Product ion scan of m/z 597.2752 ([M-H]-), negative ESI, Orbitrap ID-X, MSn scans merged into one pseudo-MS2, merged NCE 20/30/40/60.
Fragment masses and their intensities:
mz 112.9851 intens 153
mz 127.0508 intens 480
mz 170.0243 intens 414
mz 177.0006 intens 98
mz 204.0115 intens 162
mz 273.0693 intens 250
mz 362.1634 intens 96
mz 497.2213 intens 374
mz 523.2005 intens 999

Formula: C31H42N4O6S
Neutral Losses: C5H8O2 (a Boc group, as isobutene + CO2) to 497.2213
Groups: amide, ketone, phenol, carbamate, benzene ring, pyrrolidine, thiazole
Smiles: N(C(=O)C(C)N(C)C(=O)OC(C)(C)C)C(C(=O)N1CCCC1c1nc(C(=O)c2cccc(O)c2)cs1)C1CCCCC1
Name: cIAP1 ligand 1
